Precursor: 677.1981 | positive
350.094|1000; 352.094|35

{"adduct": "[2M+Na]+", "formula": "C17H17N3O2S", "smiles": "COc1cccc(SCC(=O)NCc2cn3ccccc3n2)c1", "name": "N-({imidazo[1,2-a]pyridin-2-yl}methyl)-2-[(3-methoxyphenyl)sulfanyl]acetamide", "instrument": "Bruker timsTOF Pro 2", "collision_energy": "40 eV", "ccs": "243.8"}
